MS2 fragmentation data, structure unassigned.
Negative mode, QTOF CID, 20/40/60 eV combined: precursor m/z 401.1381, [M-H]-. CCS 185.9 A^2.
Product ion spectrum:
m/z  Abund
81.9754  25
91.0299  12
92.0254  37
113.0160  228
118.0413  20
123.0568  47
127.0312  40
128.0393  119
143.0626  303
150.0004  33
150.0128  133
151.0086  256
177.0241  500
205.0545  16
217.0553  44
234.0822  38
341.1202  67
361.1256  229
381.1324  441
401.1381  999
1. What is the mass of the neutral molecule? 402.1450
2. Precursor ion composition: C16H20F3N6OS-
3. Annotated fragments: 381.1324 C16H19F2N6OS-; 177.0241 C7H5N4S-; 143.0626 C6H8FN2O-
4. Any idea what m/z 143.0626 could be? C6H8FN2O-
5. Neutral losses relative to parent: FH (hydrogen fluoride) to 381.1324
6. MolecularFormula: C16H21F3N6OS
7. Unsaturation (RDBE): 8
8. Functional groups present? amide; tertiary amine; thiazole; pyrimidine; trifluoromethyl
9. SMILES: CC(C(=O)NCC1CC(Nc2ncnc3scnc23)C1)N(C)CC(F)(F)F
